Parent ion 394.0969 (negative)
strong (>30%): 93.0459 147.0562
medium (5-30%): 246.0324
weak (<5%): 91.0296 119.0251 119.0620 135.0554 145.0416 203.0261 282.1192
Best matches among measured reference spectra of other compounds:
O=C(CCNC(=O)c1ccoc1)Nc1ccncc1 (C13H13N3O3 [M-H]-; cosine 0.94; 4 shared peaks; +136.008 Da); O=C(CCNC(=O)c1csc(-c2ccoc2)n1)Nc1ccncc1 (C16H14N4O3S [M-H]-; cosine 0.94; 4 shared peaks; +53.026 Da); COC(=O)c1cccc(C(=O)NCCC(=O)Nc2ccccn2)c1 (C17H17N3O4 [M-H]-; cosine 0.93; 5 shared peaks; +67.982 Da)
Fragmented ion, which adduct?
[M-H]-
Which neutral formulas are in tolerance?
C21H18ClN3O3 (+1.3 ppm), C13H28Cl2FN3OS2 (+1.7 ppm), C11H18F5N5O3S (-2.2 ppm), C22H21NO2S2 (+7.1 ppm), C14H17N7O5S (+7.6 ppm); 166 CHNOPSFCl formulas within 10 ppm
From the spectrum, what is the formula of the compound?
C21H18ClN3O3
Main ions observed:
246.0324 C13H9ClNO2-, 147.0562 C8H7N2O-, 119.0251 C6H3N2O-, 93.0459 C5H5N2-
Propose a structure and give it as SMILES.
O=C(CCNC(=O)c1ccc(Oc2cccc(Cl)c2)cc1)Nc1ccccn1
What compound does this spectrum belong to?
3-{[4-(3-chlorophenoxy)phenyl]formamido}-N-(pyridin-2-yl)propanamide
Which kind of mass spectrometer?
Bruker timsTOF Pro 2
Energy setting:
40 eV
Collision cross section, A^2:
200.8
